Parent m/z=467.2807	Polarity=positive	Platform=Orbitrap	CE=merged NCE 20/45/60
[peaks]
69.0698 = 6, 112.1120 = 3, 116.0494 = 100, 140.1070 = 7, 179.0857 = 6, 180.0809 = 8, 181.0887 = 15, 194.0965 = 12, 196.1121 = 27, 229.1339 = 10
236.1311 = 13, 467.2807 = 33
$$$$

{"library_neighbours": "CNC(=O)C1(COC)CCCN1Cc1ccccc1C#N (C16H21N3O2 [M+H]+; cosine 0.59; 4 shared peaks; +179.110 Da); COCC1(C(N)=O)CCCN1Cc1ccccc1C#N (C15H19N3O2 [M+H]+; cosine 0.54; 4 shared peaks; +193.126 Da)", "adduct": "[M+H]+", "formula": "C30H34N4O", "fragments": "236.1311 C16H16N2+, 196.1121 C14H14N+, 194.0965 C14H12N+, 181.0887 C13H11N+, 116.0494 C8H6N+", "class": "Piperazines", "smiles": "N#Cc1ccc(CNC(=O)CCCCCN2CCN(c3ccccc3-c3ccccc3)CC2)cc1"}
